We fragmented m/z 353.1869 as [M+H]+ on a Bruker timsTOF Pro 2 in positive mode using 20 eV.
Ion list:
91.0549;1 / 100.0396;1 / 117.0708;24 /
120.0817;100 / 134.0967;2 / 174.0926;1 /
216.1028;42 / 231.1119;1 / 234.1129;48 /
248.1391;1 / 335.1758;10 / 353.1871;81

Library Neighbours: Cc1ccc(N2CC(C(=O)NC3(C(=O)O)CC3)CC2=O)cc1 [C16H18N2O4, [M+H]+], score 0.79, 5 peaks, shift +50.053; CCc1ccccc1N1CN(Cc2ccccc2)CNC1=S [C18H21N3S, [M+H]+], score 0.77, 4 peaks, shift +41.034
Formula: C21H24N2O3
Fragments: 335.1758 C21H23N2O2+, 234.1129 C13H16NO3+, 216.1028 C13H14NO2+, 120.0817 C8H10N+, 117.0708 C9H9+
Smiles: Cc1ccc(N2CC(C(=O)NCC(CO)c3ccccc3)CC2=O)cc1
